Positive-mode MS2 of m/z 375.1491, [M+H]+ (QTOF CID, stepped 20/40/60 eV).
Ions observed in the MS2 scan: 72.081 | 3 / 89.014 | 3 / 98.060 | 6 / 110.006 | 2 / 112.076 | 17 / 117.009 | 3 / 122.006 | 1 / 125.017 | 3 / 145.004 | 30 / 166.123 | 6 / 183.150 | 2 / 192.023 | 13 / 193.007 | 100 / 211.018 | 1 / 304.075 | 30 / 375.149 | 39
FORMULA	C18H22N4O3S
SMILES	CSc1[nH]c(=O)c(C(=O)NC2CCC(C(=O)N3CCCC3)C2)cc1C#N
